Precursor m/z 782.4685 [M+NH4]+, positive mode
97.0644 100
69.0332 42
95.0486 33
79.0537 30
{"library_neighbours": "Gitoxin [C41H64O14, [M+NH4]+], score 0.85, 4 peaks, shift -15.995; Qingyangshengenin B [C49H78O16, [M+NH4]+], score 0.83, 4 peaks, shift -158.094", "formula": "C41H64O13", "fragments": "97.0644 C6H9O+; 95.0486 C6H7O+; 69.0332 C4H5O+", "class": "Steroid lactones", "np_class": "Terpenoids > Steroids", "smiles": "CC1OC(OC2C(O)CC(OC3C(O)CC(OC4CCC5(C)C(CCC6C5CCC5(C)C(C7=CC(=O)OC7)CCC65O)C4)OC3C)OC2C)CC(O)C1O", "name": "digitoxin", "main_genus": "Digitalis", "instrument": "Orbitrap ID-X", "collision_energy": "60% (normalized)"}
